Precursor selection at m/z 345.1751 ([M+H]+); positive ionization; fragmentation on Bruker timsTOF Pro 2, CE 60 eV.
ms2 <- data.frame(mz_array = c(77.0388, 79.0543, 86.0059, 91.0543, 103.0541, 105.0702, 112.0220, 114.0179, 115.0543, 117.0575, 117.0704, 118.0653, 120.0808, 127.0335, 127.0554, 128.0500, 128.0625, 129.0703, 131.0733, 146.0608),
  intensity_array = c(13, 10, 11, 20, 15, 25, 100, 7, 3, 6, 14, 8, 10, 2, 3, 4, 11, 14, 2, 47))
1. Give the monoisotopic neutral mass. 344.1671
2. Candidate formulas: C18H24N4OS (+2.2 ppm), C14H29FO6S (+2.7 ppm), C9H23F2N8O2P (+8.3 ppm); 50 CHNOPSFCl formulas within 10 ppm
3. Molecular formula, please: C18H24N4OS
4. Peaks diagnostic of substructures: 91.0543 = benzyl/tropylium; 77.0388 = phenyl
5. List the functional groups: tertiary amine, urea, benzene ring, pyrrolidine, thiazole
6. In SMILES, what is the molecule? CC(NC(=O)NCc1cccc(CN2CCCC2)c1)c1nccs1
